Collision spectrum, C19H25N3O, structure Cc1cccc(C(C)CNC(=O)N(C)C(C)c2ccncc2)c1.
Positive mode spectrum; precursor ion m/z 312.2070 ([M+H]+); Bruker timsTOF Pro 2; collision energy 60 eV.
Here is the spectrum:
80.0501 <100.0>[C5H6N+] 135.0921 <34.4>[C8H11N2+] 94.0657 <30.5>[C6H8N+] 106.0660 <27.0>[C7H8N+] 121.0763 <16.0>[C7H9N2+] 105.0707 <13.9>[C8H9+] 79.0419 <5.3>[C5H5N+] 93.0579 <4.6>[C6H7N+] 105.0456 <4.5> 118.0659 <4.0>[C8H8N+] 108.0809 <3.7>[C7H10N+] 77.0395 <3.4>[C6H5+] 78.0348 <2.7>[C5H4N+] 79.0548 <2.4>[C6H7+] 119.0612 <2.3>[C7H7N2+] 120.0682 <2.2>[C7H8N2+]
CCS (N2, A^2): 180.6
